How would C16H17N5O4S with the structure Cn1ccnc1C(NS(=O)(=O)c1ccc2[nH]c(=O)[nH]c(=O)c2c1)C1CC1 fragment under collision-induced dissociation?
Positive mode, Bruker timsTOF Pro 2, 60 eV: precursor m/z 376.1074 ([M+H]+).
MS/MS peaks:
strong (>30%): 119.061 [C7H7N2+] 120.069 [C7H8N2+] 133.076 [C8H9N2+] 135.092 [C8H11N2+]
medium (5-30%): 81.045 [C4H5N2+] 95.061 [C5H7N2+] 96.069 [C5H8N2+] 118.053 [C7H6N2+]
Collision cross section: 184.1
